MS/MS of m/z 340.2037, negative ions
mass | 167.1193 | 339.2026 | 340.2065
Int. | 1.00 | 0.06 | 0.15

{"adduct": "[M-H]-", "candidate_formulas": "C15H30F3N3S (-0.8 ppm), C11H29FN7O2P (+1.6 ppm), C20H27N3O2 (+1.9 ppm), C12H32ClN7S (-5.5 ppm), C15H25F2N7 (-8.7 ppm); 30 CHNOPSFCl formulas within 10 ppm", "formula": "C20H27N3O2", "smiles": "CC1Cc2ccccc2C1NC(=O)N1CCN(C(=O)C2CCC2)CC1", "instrument": "Bruker timsTOF Pro 2", "collision_energy": "20 eV", "ccs": "192.8"}
